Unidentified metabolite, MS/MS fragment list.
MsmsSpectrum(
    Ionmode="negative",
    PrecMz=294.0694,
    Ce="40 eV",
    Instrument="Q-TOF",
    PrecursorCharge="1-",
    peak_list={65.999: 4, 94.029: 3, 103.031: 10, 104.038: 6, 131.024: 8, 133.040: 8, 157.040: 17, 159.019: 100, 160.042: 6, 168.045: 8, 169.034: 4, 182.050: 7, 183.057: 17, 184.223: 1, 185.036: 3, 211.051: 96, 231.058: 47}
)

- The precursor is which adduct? [M-H]-
- Best-fit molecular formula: C13H11F2N3O3
- Tentative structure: NC(=O)c1nc2cc(NC(=O)C3CC(F)(F)C3)ccc2o1
